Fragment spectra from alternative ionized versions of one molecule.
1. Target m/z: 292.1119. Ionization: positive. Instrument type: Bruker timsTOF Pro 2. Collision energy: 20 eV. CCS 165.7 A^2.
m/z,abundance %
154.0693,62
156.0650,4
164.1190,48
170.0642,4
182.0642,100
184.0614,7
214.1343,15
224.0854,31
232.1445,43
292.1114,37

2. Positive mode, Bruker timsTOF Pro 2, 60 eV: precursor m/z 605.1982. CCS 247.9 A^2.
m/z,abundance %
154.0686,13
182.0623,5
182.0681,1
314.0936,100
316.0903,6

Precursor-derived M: 291.1046 from 292.1119 as [M+H]+, 291.1045 from 605.1982 as [2M+Na]+.
1. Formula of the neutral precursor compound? C14H17N3O2S
2. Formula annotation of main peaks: from the [2M+Na]+ precursor, 314.0936 C14H17N3NaO2S+, 182.0623 C9H12NOS+, 154.0686 C8H12NS+
3. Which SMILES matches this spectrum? CC1CCc2c(sc(=O)n2Cc2noc(C3CC3)n2)C1
